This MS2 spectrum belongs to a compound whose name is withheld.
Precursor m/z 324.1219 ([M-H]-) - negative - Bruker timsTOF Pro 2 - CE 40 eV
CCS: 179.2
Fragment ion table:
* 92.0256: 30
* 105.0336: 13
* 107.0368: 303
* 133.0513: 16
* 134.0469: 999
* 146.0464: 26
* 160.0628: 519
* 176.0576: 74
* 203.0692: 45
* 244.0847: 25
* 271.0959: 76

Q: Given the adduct [M-H]-, what is the neutral mass? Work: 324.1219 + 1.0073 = 325.1292 Da.
48 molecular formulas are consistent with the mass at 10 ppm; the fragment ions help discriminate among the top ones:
C15H15N7O2 +1.4 ppm, 100%
C12H16FN7O3 -2.1 ppm, 100%
C13H20N5O3P -3.7 ppm, 100%
Rather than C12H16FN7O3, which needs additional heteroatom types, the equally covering C15H15N7O2 is selected (+1.4 ppm, RDBE 12).
Assign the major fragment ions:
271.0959 C12H11N6O2-, loss of C3H3N
203.0692 C8H7N6O-, loss of C7H7NO
160.0628 C7H6N5-, loss of C8H8N2O2
134.0469 C5H4N5-, loss of C10H10N2O2
Substructure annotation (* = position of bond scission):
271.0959 *n1ncc2c(NCCNC(=O)c3ccco3)ncnc21
203.0692 *C(=O)NCCNc1ncnc2c1cnn2*
134.0469 *Nc1ncnc2c1cnn2*
Match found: C15H15N7O2 / N#CCCn1ncc2c(NCCNC(=O)c3ccco3)ncnc21
